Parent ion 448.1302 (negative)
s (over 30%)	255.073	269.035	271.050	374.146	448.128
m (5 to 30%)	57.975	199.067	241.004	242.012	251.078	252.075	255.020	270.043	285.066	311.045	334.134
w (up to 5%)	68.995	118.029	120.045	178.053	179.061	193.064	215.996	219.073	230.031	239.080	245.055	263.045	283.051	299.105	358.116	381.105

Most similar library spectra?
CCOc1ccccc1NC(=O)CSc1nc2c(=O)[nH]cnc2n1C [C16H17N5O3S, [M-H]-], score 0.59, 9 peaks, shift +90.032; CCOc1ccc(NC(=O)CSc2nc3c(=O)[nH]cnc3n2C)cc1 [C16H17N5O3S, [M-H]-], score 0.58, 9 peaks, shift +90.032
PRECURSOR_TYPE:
[M-H]-
What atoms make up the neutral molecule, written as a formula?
C22H22F3N3O2S
Enter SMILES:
COc1ccc(CNC(=O)CSc2nc3c(c(C(F)(F)F)c2C#N)CCCCC3)cc1
MS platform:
Orbitrap ID-X
Which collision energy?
NCE 20/30/60 merged
